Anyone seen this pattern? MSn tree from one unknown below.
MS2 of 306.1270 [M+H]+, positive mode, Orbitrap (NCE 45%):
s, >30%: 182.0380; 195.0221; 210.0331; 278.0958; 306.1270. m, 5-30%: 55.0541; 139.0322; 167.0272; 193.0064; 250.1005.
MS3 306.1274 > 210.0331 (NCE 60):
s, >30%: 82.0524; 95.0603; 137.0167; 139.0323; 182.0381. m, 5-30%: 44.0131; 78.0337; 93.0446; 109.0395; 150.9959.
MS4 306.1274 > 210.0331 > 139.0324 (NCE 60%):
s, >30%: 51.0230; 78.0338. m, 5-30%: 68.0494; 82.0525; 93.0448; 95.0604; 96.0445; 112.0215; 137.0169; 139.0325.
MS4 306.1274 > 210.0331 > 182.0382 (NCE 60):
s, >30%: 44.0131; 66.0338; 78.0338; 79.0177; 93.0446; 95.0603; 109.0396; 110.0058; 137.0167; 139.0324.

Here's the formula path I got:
C15H20N3O2S+ -(C7H12)-> C8H8N3O2S+ -(C2HNO2)-> C6H7N2S+
C15H20N3O2S+ -(C7H12)-> C8H8N3O2S+ -(CO)-> C7H8N3OS+
Formula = C15H19N3O2S
Smiles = CCC1(CNC(=O)c2cnc3c(c2)NC(=O)CS3)CCC1
